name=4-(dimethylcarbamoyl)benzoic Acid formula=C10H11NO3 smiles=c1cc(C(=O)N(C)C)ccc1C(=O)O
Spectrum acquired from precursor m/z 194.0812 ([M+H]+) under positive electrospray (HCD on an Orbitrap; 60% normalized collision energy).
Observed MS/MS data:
Intense (30-100%)	65.038
Moderate (5-30%)	72.044 [C3H6NO+], 121.028 [C7H5O2+], 139.039, 149.023 [C8H5O3+]
Faint (0-5%)	93.033 [C6H5O+], 111.044
